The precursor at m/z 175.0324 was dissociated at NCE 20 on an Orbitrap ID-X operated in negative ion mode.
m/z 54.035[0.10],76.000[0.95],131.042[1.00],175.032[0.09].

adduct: [M-H]-
neutral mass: 176.0397
formula: C6H6F2N2O2
smiles: Cn1nc(C(F)F)cc1C(=O)O
name: 3-(DIFLUOROMETHYL)-1-METHYL-1H-PYRAZOLE-5-CARBOXYLIC ACID
